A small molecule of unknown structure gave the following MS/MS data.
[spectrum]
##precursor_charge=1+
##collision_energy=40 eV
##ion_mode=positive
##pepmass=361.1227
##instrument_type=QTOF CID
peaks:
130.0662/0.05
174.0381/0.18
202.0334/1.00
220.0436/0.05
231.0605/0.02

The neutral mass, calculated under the [M+H]+ assumption, is 361.1227 - 1.0073 = 360.1154 Da.
formula_candidates=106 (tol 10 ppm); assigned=C18H20N2O4S; error=+2.9 ppm; rdbe=10
Peak-by-peak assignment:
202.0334 C11H8NOS+, loss of C7H13NO3
174.0381 C10H8NS+, loss of C8H13NO4
Q: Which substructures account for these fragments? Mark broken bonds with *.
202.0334 *C(=O)c1csc(-c2ccc(C)cc2)n1
174.0381 *c1csc(-c2ccc(C)cc2)n1
So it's Cc1ccc(-c2nc(C(=O)N(CC(=O)O)C3CCOCC3)cs2)cc1, which fits C18H20N2O4S.
